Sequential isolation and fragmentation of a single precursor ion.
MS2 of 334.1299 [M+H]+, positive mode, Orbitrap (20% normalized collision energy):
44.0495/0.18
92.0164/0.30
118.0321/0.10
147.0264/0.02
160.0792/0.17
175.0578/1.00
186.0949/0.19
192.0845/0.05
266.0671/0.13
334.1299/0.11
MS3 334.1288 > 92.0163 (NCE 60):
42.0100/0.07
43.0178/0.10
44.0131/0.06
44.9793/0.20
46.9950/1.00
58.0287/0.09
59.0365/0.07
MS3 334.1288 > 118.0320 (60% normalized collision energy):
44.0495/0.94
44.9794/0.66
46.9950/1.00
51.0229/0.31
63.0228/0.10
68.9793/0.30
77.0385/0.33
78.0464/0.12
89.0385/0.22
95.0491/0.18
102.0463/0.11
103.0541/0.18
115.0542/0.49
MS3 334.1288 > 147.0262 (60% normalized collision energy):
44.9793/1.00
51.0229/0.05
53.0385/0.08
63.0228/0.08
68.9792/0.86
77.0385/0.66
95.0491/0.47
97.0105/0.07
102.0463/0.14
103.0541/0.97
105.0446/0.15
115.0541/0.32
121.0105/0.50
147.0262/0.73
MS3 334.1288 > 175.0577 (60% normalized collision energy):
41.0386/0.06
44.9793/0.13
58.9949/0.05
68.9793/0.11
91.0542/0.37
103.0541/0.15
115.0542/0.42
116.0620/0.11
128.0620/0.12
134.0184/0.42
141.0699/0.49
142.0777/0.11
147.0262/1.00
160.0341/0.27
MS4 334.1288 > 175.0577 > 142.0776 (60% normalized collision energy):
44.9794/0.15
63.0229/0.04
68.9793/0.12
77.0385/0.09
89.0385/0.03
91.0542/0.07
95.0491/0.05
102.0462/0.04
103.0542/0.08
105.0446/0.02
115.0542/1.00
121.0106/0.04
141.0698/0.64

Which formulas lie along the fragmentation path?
C18H24NOS2+ -(C16H18S)-> C2H6NOS+
C18H24NOS2+ -(C14H16S)-> C4H8NOS+
C18H24NOS2+ -(C9H17NOS)-> C9H7S+
C18H24NOS2+ -(C7H13NOS)-> C11H11S+ -(HS)-> C11H10+
Formula	C18H23NOS2
Smiles	C1CCC(SCC(=O)NC(C)Cc2csc3ccccc23)C1
